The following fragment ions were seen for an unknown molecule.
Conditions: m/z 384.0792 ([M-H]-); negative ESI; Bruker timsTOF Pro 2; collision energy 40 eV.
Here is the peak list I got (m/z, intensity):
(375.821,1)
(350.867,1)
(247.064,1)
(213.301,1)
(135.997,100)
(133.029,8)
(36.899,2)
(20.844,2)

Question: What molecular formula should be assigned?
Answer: C16H20ClN3O4S
Question: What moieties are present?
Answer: carboxylic acid; tertiary amine; nitrile; sulfonamide; benzene ring; piperidine; aryl chloride
Question: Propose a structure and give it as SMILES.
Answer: CCN(CC(=O)O)C1CCN(S(=O)(=O)c2ccc(Cl)cc2C#N)CC1
